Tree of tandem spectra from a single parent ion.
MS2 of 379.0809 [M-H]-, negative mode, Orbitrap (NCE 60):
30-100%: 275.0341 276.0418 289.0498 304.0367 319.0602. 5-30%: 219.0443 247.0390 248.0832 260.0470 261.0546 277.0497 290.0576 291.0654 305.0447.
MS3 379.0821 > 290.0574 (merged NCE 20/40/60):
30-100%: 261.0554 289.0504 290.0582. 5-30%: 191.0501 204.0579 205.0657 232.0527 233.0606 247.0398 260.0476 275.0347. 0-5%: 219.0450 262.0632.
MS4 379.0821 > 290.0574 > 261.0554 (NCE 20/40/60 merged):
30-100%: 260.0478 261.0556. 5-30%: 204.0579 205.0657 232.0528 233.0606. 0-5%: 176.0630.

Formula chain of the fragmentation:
C21H15O7- -(C3H5O3)-> C18H10O4- -(CHO)-> C17H9O3-
Formula: C21H16O7
Class: Arylnaphthalene lignans
Np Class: Shikimates and Phenylpropanoids / Lignans / Arylnaphthalene and aryltetralin lignans
Name: Diphyllin
Smiles: COc1cc2c(O)c3c(c(-c4ccc5c(c4)OCO5)c2cc1OC)C(=O)OC3
